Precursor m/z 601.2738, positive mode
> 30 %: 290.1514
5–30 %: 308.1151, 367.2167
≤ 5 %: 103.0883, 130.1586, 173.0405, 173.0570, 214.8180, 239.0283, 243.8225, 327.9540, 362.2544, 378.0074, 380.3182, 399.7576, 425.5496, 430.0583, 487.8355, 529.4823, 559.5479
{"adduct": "[2M+Na]+", "formula": "C15H19N3O3", "groups": "amide; alcohol; pyrrolidine; furan; pyrazole", "smiles": "CC1CN(C(=O)c2cc(-c3ccoc3)n[nH]2)CC1(C)CO", "instrument": "Bruker timsTOF Pro 2", "collision_energy": "20 eV", "ccs": "292.5"}
